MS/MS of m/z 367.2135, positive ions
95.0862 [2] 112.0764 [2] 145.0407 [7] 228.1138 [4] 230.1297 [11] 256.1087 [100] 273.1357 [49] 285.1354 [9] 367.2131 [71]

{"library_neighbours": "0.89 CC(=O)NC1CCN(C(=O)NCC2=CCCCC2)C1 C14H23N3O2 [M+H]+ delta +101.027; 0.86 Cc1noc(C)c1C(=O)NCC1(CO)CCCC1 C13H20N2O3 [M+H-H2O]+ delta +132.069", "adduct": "[M+H]+", "formula": "C21H26N4O2", "smiles": "O=C(NCCC1=CCCC1)N1CCC(c2nc(-c3ccccc3)no2)CC1", "instrument": "Bruker timsTOF Pro 2", "collision_energy": "20 eV", "ccs": "186.5"}
